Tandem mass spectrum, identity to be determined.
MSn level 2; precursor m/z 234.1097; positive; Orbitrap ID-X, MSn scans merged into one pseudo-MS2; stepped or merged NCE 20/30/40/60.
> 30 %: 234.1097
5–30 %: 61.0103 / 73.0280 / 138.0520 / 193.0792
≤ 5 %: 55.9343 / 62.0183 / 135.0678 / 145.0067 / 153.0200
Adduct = [M+Na]+
Neutral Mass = 211.1208
Precursor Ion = C11H17NNaO3+
Fragments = 138.0520 C5H9NNaO2+, 73.0280 C3H5O2+
Formula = C11H17NO3
Rdbe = 4
Groups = carboxylic acid; amide; pyrrolidine
Smiles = O=C(O)C1CCCN1C(=O)C1CCCC1
